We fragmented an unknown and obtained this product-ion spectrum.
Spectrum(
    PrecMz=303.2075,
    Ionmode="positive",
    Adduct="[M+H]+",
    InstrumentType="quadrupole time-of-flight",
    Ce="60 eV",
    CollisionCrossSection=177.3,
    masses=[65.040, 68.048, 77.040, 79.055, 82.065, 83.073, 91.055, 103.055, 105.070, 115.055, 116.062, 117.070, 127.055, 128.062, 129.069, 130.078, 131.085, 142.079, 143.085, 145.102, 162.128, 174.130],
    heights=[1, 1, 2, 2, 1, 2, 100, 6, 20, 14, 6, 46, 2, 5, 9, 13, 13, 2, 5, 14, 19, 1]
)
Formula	C18H26N2O2
Name	N-[2-(3-benzylpyrrolidin-1-yl)-2-oxoethyl]-2,2-dimethylpropanamide
Smiles	CC(C)(C)C(=O)NCC(=O)N1CCC(Cc2ccccc2)C1
